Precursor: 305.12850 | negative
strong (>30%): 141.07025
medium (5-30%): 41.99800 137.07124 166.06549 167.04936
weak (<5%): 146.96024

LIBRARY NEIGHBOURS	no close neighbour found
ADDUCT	[M-H]-
FORMULA	C19H18N2O2
FRAGMENTS	167.04936 C12H7O-; 166.06549 C12H8N-; 141.07025 C11H9-; 137.07124 C7H9N2O-; 41.99800 CNO-
DIAGNOSTIC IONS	41.99800 = cyanate
SMILES	O=C(Cc1cccc2ccccc12)Nc1onc2c1CCCC2
INSTRUMENT	Orbitrap ID-X
COLLISION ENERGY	NCE 60%
